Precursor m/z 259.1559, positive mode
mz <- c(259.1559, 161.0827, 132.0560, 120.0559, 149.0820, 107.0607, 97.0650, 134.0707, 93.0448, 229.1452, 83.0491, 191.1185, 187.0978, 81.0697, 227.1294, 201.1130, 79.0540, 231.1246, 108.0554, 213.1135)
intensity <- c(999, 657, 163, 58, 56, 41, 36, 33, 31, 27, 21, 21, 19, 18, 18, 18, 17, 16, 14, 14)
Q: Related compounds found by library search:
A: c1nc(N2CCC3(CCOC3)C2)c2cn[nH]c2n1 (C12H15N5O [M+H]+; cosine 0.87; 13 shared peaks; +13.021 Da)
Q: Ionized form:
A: [M+H]+
Q: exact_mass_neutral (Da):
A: 258.1481
Q: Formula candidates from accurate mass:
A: C14H18N4O (+2.2 ppm), C11H19FN4O2 (-2.2 ppm), C13H23ClN2O (-4.9 ppm); 10 CHNOPSFCl formulas within 10 ppm
Q: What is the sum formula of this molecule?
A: C14H18N4O
Q: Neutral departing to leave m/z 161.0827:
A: C6H10O
Q: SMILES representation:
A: c1(N2CCC3(CCOC3)C2)nc(C)nc2[nH]ccc12
Q: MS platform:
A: Bruker timsTOF Pro 2
Q: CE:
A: 40 eV
Q: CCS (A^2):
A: 161.2
